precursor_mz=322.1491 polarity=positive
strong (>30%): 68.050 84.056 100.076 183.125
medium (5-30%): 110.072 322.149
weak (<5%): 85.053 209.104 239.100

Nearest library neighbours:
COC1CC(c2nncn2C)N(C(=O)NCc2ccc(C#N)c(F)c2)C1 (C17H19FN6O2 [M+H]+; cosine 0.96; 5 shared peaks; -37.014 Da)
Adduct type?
[M+H]+
Q: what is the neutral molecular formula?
C12H18F3N5O2
Detected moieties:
methoxy, urea, pyrrolidine, trifluoromethyl
What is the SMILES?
COC1CC(c2nncn2C)N(C(=O)NC(C)C(F)(F)F)C1
Instrument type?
Bruker timsTOF Pro 2
Which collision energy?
stepped 20/40/60 eV
CCS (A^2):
170.0
